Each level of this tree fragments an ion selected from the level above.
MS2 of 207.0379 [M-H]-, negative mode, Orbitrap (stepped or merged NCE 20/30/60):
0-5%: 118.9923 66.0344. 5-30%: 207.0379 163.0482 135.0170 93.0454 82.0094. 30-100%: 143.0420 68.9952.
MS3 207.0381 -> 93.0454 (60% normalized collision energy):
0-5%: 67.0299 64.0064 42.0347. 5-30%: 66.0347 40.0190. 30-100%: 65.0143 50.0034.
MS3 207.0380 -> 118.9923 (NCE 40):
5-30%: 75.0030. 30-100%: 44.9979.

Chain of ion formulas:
C7H6F3N2O2- -(C2HF3O2)-> C5H5N2-
1. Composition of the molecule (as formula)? C7H7F3N2O2
2. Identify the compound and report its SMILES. CC(C(=O)O)n1ccc(C(F)(F)F)n1
